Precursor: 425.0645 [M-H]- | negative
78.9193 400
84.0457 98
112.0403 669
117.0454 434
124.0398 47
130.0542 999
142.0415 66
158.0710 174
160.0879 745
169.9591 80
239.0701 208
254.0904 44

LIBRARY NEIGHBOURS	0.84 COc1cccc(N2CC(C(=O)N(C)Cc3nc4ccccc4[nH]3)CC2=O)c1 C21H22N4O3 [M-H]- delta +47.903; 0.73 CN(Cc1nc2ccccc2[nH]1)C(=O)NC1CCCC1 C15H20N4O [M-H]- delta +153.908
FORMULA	C20H19BrN4O2
SMILES	CN(Cc1nc2ccccc2[nH]1)C(=O)C1CC(=O)N(c2cccc(Br)c2)C1
NAME	N-[(1H-1,3-benzodiazol-2-yl)methyl]-1-(3-bromophenyl)-N-methyl-5-oxopyrrolidine-3-carboxamide
INSTRUMENT	Bruker timsTOF Pro 2
COLLISION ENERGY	60 eV
CCS	190.5
